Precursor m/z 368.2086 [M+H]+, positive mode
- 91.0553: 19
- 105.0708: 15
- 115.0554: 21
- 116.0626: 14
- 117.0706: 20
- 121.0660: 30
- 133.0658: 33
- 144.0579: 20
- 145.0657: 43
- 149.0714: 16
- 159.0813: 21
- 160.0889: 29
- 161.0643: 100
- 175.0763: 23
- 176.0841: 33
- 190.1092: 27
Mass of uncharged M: 367.2008
Candidate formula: C20H25N5O2
Which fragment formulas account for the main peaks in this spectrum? 145.0657 C10H9O+; 133.0658 C9H9O+; 121.0660 C8H9O+
Key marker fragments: 91.0553 = benzyl/tropylium
Output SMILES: n1cnn2c(N3CC(Cc4cc(OC)cc(OC)c4)C3)cc(CCC)nc12
Instrument: Bruker timsTOF Pro 2
Which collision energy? 60 eV
CCS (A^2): 181.8
